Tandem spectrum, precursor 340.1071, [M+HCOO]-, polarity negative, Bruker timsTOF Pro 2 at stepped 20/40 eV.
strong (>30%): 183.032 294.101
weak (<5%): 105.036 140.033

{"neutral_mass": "295.1088", "formula": "C14H18ClN3O2", "precursor_ion": "C15H19ClN3O4-", "groups": "amide, aniline nitrogen, benzene ring, piperidine, aryl chloride", "name": "1-{2-[(4-chlorophenyl)amino]acetyl}piperidine-3-carboxamide", "smiles": "C1CCN(C(=O)CNc2ccc(Cl)cc2)CC1C(N)=O"}
